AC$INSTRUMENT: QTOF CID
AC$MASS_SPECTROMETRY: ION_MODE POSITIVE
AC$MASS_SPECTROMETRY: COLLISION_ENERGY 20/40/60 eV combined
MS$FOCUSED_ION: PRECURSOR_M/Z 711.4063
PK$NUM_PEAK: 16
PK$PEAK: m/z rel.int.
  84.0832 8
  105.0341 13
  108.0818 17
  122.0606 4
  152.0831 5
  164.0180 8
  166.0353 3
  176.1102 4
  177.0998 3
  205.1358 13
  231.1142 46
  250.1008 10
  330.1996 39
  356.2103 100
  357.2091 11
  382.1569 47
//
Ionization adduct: [2M+H]+
Molecular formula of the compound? C19H25N5O2
Major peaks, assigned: 231.1142 C13H15N2O2+; 152.0831 C7H10N3O+; 122.0606 C7H8NO+; 108.0818 C7H10N+; 105.0341 C7H5O+
Inferred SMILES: CC(C)n1cc(NC(=O)N2CCC(NC(=O)c3ccccc3)CC2)cn1
